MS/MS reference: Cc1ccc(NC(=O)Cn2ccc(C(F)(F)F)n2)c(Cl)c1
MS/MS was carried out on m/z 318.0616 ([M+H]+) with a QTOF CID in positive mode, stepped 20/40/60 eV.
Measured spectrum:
79.030, 2.6; 91.055, 5.3; 99.036, 6.7 (C4H4FN2+); 101.020, 12.5; 102.017, 4.3; 106.066, 2.7 (C7H8N+); 118.066, 2.8; 119.073, 2.7 (C8H9N+); 122.022, 2.2; 129.027, 3.4; 142.043, 12.0; 149.033, 100.0 (C5H4F3N2+); 154.043, 31.4; 182.037, 5.0 (C9H9ClNO+); 300.052, 44.3 (C13H10ClF3N3+); 318.063, 34.7 (C13H12ClF3N3O+)
CCS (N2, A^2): 166.7
